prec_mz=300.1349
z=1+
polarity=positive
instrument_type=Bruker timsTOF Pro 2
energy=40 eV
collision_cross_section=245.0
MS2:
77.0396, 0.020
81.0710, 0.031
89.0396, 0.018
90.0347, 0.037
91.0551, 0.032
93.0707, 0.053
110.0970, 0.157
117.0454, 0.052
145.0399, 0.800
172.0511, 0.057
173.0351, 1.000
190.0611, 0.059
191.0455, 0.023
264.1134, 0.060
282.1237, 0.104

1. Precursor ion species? [M+H]+
2. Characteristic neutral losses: H2O (water) to 282.1237; H4O2 (two waters) to 264.1134
3. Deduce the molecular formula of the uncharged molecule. C16H17N3O3
4. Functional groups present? amide; alcohol; benzene ring
5. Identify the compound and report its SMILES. O=C(NC1CC2CC(O)C1C2)c1n[nH]c2ccccc2c1=O
6. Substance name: N-[(1RS,2RS&,4SR,6SR&)-6-hydroxybicyclo[2.2.1]heptan-2-yl]-4-oxo-1,4-dihydrocinnoline-3-carboxamide
